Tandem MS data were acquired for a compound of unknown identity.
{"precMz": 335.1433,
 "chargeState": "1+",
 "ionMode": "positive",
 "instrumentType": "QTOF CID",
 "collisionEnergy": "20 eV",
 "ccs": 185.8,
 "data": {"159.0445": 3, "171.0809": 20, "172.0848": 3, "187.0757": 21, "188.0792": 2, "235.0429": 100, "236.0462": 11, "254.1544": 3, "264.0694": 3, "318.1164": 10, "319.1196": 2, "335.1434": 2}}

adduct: [M+H]+
neutral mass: 334.1351
neutral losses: H3N (ammonia) to 318.1164
formula: C17H22N2O3S
rdbe: 8
name: N-(2-amino-2-cyclopropylethyl)-4-ethoxynaphthalene-1-sulfonamide
smiles: C(C)Oc1ccc(S(=O)(=O)NCC(N)C2CC2)c2ccccc12
